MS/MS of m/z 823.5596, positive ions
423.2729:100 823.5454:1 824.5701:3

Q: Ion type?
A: [2M+Na]+
Q: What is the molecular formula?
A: C23H36N4O2
Q: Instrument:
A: Bruker timsTOF Pro 2
Q: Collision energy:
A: 20 eV
Q: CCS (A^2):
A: 289.7
